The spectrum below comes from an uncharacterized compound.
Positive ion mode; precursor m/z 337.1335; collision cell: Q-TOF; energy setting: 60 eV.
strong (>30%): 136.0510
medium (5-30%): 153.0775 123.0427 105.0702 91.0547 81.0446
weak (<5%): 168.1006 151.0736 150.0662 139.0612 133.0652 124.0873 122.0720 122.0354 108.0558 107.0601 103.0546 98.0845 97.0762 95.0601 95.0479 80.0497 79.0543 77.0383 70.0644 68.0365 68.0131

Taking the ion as [M+H]+, the neutral mass is 337.1335 - 1.0073 = 336.1262 Da.
formula_candidates=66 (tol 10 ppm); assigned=C15H20N4O3S; error=+1.8 ppm; rdbe=8
What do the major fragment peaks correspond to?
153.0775 C6H9N4O+, loss of C9H12O2S
136.0510 C6H6N3O+, loss of C9H15NO2S
124.0873 C6H10N3+, loss of C9H11NO3S
108.0558 C5H6N3+, loss of C10H15NO3S
105.0702 C8H9+, loss of C7H12N4O3S
91.0547 C7H7+, loss of C8H14N4O3S
77.0383 C6H5+, loss of C9H16N4O3S; phenyl
Structural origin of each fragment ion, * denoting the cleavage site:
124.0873 *Nc1c(C(C)C)n[nH]c1*
105.0702 *c1cc(C)ccc1C
Match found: C15H20N4O3S / Cc1ccc(C)c(S(=O)(=O)Nc2c(C(C)C)n[nH]c2C(N)=O)c1
